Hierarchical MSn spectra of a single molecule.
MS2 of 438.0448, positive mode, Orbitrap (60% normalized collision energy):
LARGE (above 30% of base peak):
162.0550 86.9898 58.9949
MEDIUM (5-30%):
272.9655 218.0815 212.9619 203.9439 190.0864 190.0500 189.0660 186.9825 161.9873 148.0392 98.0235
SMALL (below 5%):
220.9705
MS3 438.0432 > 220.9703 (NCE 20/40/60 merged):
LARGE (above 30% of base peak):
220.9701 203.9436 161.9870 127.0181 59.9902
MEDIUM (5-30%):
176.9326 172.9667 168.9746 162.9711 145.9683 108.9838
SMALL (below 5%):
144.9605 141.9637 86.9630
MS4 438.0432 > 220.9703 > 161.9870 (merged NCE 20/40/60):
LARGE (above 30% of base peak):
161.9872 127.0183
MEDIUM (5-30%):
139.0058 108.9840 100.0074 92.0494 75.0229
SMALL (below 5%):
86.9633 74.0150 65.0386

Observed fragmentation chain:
C19H18Cl2N3O3S+ -(C12H11NO3)-> C7H7Cl2N2S+ -(CHNS)-> C6H6Cl2N+
Q: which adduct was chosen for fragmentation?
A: [M+H]+
Q: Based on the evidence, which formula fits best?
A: C19H17Cl2N3O3S
Q: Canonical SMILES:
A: CCOc1ccc(NC(=O)C2CC(=O)N=C(Nc3ccc(Cl)c(Cl)c3)S2)cc1
